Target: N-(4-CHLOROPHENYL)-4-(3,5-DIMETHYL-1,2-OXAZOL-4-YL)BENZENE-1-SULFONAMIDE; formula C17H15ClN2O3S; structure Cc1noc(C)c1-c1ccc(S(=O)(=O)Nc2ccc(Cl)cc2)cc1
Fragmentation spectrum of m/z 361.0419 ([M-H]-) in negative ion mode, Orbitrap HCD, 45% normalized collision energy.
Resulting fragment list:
                 mz  relative abundance          assignment
===========================================================
            125.003                  37
            126.011                  55            C6H5ClN-
            171.068                 100
            172.076                  57           C11H10NO-
            218.084                  20
            228.058                  87
            246.079                  24
            254.060                  22
            282.056                  72
            292.020                  23
            320.014                  71
            361.041                  24      C17H14ClN2O3S-
